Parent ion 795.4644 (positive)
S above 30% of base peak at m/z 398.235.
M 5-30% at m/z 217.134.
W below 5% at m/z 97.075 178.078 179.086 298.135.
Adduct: [2M+H]+
Formula: C22H28FN5O
Smiles: CN1CCN(Cc2ccc(C(=O)N3CCN(c4ccc(F)cn4)CC3)cc2)CC1
Instrument: Bruker timsTOF Pro 2
Collision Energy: 20/40/60 eV combined
Ccs: 285.0
